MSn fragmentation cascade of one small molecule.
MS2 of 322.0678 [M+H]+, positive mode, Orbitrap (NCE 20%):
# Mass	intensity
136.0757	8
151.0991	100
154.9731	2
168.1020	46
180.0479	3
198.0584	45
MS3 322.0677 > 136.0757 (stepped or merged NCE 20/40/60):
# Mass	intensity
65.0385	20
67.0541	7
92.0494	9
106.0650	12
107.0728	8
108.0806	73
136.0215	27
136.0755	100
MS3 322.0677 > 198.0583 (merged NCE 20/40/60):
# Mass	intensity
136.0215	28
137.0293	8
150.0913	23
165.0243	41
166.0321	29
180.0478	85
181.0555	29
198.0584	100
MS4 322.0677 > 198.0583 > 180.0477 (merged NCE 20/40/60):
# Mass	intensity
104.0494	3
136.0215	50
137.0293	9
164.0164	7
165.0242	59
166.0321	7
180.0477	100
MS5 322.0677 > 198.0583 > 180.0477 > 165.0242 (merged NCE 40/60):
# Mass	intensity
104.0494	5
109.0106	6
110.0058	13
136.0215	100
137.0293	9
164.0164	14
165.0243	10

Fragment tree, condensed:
C14H16N3O2S2+ -(C6H6N2OS2)-> C8H10NO+
C14H16N3O2S2+ -(C5H4N2S)-> C9H12NO2S+ -(H2O)-> C9H10NOS+ -(CH3)-> C8H7NOS+
Q: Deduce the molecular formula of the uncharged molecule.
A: C14H15N3O2S2
Q: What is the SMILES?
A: COc1c(C)cnc(C[S+]([O-])c2nc3sccc3[nH]2)c1C
